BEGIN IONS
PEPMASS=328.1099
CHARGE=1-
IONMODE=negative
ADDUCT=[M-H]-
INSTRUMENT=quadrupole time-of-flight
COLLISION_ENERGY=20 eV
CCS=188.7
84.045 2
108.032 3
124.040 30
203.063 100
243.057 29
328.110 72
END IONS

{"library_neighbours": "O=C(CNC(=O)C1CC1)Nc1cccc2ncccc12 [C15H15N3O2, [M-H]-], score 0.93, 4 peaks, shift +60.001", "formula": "C17H16FN3O3", "smiles": "O=C(CNC(=O)C1CC1)Nc1ccc(Oc2ccc(F)cc2)cn1"}
